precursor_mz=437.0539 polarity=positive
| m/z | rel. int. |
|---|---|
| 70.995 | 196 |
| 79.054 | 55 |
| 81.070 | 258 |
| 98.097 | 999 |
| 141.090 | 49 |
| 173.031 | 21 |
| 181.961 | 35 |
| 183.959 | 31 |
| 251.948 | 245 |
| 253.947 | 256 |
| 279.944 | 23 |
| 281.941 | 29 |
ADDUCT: [M+H]+
NEUTRAL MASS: 436.0456
FORMULA: C19H21BrN2O3S
SMILES: c1cc(Br)cc(-c2nc(CC(=O)NC3(C(=O)OC)CCCCC3)cs2)c1
INSTRUMENT: Bruker timsTOF Pro 2
COLLISION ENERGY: 60 eV
CCS: 193.3
